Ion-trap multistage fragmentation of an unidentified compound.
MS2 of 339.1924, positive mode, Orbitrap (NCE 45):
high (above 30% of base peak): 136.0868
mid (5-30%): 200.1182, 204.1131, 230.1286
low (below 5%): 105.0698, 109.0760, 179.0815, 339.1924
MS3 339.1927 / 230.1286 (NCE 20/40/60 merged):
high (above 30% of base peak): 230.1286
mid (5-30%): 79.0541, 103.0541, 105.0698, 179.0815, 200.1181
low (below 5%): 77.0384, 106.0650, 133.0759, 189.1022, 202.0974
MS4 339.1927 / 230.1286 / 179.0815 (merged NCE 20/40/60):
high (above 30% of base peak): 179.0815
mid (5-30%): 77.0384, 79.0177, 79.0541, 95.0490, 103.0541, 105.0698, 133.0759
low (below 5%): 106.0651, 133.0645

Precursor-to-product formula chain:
C18H23N6O+, minus C5H7N3 gives C13H16N3O+
Precursor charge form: [M+H]+
Which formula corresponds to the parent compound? C18H22N6O
Name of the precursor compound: 3-(4-(5-Methylpyrimidin-4-yl)piperazine-1-carbonyl)-5,6,7,8-tetrahydrocinnoline
Assigned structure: n1cncc(C)c1N1CCN(C(=O)c2cc3c(nn2)CCCC3)CC1
